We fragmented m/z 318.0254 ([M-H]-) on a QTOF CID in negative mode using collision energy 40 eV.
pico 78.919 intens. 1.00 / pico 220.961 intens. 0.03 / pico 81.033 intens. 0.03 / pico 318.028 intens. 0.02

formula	C14H14BrN3O
fragments	220.961 C10H6BrO-; 78.919 Br-
rdbe	9
groups	amide, benzene ring, pyrazole, aryl bromide
smiles	Cn1cc(NC(=O)C2CC2c2ccc(Br)cc2)cn1
